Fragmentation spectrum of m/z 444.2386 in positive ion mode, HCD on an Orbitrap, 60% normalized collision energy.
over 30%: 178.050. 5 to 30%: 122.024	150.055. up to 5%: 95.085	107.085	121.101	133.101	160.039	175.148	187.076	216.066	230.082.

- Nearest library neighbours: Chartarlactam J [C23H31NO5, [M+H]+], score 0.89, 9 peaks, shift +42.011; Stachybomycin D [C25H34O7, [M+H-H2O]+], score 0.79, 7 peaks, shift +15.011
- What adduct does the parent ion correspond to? [M+H]+
- What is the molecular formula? C25H33NO6
- Molecular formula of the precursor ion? C25H34NO6+
- Assign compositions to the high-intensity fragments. 178.050 C9H8NO3+, 160.039 C9H6NO2+, 150.055 C8H8NO2+, 122.024 C6H4NO2+
- RDBE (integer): 10
- Name: Stachyin A
- Structure, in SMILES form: OC1C(OC(C)=O)CC2(C)C(CCC(C)C23Cc2c(O)cc4c(c2O3)CNC4=O)C1(C)C
